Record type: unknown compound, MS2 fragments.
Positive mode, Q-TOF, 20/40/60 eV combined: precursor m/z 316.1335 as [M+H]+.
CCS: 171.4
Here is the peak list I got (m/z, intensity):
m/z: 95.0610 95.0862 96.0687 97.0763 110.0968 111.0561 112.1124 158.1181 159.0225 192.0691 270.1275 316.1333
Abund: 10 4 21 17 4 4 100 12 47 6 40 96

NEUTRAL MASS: 315.1253
PRECURSOR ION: C13H22N3O4S+
FORMULA: C13H21N3O4S
SMILES: Cc1n[nH]c(C)c1S(=O)(=O)N1CCCCCCC1C(=O)O
